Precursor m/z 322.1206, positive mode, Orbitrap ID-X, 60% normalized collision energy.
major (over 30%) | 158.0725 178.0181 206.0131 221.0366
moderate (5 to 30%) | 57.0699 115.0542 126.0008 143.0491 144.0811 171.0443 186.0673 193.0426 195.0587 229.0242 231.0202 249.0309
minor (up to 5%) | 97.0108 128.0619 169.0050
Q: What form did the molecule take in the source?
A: [M+H]+
Q: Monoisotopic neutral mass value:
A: 321.1132
Q: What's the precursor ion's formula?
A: C17H21ClNO3+
Q: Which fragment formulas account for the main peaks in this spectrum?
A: 249.0309 C13H10ClO3+, 221.0366 C12H10ClO2+, 206.0131 C11H7ClO2+, 178.0181 C10H7ClO+, 171.0443 C11H7O2+, 144.0811 C10H10N+, 143.0491 C10H7O+, 57.0699 C4H9+
Q: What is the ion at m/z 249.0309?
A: C13H10ClO3+
Q: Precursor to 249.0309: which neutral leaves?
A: C4H11N
Q: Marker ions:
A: 57.0699 = butyl cation
Q: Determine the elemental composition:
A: C17H20ClNO3
Q: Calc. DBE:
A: 8
Q: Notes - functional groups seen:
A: methoxy, secondary amine, benzene ring, furan, aryl chloride
Q: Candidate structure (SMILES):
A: COc1ccc(-c2ccc(CNCC3CCCO3)o2)cc1Cl
